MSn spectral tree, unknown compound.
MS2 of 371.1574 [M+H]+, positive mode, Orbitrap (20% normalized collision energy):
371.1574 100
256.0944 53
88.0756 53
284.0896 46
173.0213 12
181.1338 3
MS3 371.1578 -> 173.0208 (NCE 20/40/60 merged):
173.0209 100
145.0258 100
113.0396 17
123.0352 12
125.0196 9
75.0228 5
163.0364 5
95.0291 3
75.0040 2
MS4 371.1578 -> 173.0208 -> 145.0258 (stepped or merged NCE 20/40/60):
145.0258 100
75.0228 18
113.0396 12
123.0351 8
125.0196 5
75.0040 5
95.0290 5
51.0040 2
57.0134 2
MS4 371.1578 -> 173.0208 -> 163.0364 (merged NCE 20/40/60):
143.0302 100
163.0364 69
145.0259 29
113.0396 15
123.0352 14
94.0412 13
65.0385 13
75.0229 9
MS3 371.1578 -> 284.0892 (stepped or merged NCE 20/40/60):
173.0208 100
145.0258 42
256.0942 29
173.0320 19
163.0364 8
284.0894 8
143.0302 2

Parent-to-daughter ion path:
C18H22F3N2O3+ -(C10H18N2O2)-> C8H4F3O+ -(CO)-> C7H4F3+
C18H22F3N2O3+ -(C4H9NO)-> C14H13F3NO2+
1. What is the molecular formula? C18H21F3N2O3
2. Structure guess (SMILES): O=C(c1cccc(C(F)(F)F)c1)N1CCC(C(=O)N2CCOCC2)CC1
